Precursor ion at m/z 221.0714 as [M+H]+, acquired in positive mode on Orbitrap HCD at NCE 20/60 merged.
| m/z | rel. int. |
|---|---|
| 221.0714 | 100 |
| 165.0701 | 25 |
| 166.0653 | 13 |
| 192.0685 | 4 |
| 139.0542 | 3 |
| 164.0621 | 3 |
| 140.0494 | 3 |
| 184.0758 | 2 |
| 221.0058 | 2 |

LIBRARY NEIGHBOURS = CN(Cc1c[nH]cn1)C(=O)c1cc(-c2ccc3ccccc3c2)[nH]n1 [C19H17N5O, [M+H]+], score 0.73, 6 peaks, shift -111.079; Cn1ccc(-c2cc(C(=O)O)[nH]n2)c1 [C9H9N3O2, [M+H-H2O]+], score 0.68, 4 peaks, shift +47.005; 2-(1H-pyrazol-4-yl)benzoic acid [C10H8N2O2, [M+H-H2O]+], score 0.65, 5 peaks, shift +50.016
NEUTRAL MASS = 220.0637
FORMULA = C14H8N2O
PRECURSOR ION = C14H9N2O+
FRAGMENTS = 192.0685 C13H8N2+
CLASS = Anthracenes
SMILES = O=C1c2ccccc2-c2n[nH]c3cccc1c23
NAME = pyrazolanthrone
